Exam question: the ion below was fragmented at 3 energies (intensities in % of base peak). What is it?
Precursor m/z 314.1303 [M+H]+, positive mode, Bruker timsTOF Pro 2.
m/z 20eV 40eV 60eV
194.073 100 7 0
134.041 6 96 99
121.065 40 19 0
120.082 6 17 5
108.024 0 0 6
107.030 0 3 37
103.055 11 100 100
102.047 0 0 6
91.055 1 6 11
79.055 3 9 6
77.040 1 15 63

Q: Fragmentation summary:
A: 194.073 C9H9FN3O+; 134.041 C8H5FN+; 107.030 C7H4F+
Q: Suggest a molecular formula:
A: C17H16FN3O2
Q: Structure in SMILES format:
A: N#Cc1ccc(F)c(CNC(=O)NC(CO)c2ccccc2)c1
